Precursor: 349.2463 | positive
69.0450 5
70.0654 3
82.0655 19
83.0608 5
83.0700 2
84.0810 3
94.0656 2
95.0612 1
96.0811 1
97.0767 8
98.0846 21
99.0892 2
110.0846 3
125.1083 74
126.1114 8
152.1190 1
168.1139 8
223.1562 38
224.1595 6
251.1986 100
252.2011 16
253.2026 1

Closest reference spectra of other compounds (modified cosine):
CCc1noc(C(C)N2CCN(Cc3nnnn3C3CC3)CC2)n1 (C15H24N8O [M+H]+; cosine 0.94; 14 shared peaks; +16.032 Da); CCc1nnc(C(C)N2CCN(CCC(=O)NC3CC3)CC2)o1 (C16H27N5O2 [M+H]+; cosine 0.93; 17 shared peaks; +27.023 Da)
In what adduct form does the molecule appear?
[M+H]+
Formula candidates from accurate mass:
C16H28N8O (+1.2 ppm), C14H33N6O2P (-3.6 ppm), C11H28F4N8 (+4.9 ppm), C16H33FN4OS (+8.9 ppm), C17H33FN2O4 (-9.8 ppm); 16 CHNOPSFCl formulas within 10 ppm
Formula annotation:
C16H28N8O
Annotated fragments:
251.1986 C12H23N6+, 223.1562 C11H19N4O+, 125.1083 C7H13N2+
Rings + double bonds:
7
Canonical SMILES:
C(CC)Cn1nnnc1CN1CCN(C(C)c2nc(CC)no2)CC1
Which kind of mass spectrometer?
Bruker timsTOF Pro 2
Energy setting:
20/40/60 eV combined
Collision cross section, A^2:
187.8
